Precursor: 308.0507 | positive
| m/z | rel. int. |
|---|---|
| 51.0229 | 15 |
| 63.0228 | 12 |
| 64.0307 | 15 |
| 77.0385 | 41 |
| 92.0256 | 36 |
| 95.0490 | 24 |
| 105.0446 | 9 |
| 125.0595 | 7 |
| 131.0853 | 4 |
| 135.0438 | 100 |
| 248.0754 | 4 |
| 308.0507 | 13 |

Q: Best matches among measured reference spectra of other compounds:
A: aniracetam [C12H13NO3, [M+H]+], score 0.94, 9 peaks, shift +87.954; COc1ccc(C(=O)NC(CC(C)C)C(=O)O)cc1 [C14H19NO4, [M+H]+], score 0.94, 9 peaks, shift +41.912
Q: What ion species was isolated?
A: [M+H]+
Q: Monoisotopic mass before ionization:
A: 307.0434
Q: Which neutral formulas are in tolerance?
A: C15H14ClNO2S (+0.2 ppm), C7H16Cl2FN5OS (-0.8 ppm), C13H10FN3O3S (+2.4 ppm); 34 CHNOPSFCl formulas within 5 ppm
Q: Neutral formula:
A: C15H14ClNO2S
Q: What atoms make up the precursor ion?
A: C15H15ClNO2S+
Q: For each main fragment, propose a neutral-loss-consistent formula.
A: 135.0438 C8H7O2+; 95.0490 C6H7O+; 77.0385 C6H5+; 64.0307 C5H4+; 63.0228 C5H3+
Q: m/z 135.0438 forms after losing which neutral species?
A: C7H8ClNS
Q: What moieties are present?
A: amide, methoxy, benzene ring, thiophene, aryl chloride
Q: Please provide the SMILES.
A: c1cc(OC)ccc1C(=O)N1CCc2sc(Cl)cc2C1
Q: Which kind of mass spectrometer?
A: Orbitrap ID-X, MSn scans merged into one pseudo-MS2
Q: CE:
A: NCE 20/30/40/60 merged
